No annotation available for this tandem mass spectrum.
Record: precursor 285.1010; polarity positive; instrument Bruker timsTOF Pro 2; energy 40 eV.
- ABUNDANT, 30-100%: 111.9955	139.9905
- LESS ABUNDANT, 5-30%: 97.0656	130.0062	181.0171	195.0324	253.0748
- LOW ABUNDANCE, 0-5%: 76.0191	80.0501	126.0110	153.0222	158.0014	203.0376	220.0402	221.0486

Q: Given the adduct [M+H]+, what is the neutral mass? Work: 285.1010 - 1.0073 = 284.0937 Da.
Only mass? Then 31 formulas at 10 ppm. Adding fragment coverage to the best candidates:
C8H14F2N4O5 +1.8 ppm, 85%
C13H17ClN2O3 +3.4 ppm, 96%
C12H17N2O4P +4.0 ppm, 98%
Although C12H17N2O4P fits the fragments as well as C13H17ClN2O3 does, the formula is C13H17ClN2O3 (+3.4 ppm, RDBE 6).
Fragment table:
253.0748 C12H14ClN2O2+, loss of methanol (CH4O)
181.0171 C8H6ClN2O+, loss of C5H12O2
139.9905 C6H3ClNO+, loss of C7H15NO2
111.9955 C5H3ClN+, loss of C8H15NO3
97.0656 C6H9O+, loss of C7H9ClN2O2
Fragment-to-structure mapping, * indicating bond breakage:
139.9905 *C(=O)c1ccc(Cl)cn1
111.9955 *c1ccc(Cl)cn1
Matched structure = 5-chloro-2-[(2S,4S)-4-methoxy-2-(methoxymethyl)pyrrolidine-1-carbonyl]pyridine, C13H17ClN2O3, COCC1CC(OC)CN1C(=O)c1ccc(Cl)cn1
